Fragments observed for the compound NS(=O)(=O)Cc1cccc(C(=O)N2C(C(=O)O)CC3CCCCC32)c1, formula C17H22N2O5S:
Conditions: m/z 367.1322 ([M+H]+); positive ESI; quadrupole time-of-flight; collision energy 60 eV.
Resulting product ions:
strong (>30%): 90.0469 118.0412 198.0225 89.0376 91.0554
medium (5-30%): 145.0647 115.0542 117.0705 80.0497 79.0526
CCS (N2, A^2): 201.5
